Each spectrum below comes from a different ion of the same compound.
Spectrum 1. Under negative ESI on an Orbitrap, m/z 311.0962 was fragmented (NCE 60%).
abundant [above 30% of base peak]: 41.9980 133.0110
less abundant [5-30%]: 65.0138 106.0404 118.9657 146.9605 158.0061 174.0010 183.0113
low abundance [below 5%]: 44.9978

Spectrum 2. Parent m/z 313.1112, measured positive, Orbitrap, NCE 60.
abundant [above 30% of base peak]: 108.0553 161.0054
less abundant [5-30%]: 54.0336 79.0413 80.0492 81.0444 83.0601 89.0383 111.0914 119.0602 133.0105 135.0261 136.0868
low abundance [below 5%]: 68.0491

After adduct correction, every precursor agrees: 312.1035 from 311.0962 as [M-H]-, 312.1039 from 313.1112 as [M+H]+.
Q: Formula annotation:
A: C16H16N4OS
Q: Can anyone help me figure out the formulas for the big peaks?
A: from the [M+H]+ precursor, 161.0054 C9H5OS+; 136.0868 C7H10N3+; 135.0261 C8H7S+; 111.0914 C6H11N2+; 108.0553 C5H6N3+
Q: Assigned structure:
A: N(N=Cc1cnn(CC)c1C)C(=O)c1csc2ccccc12
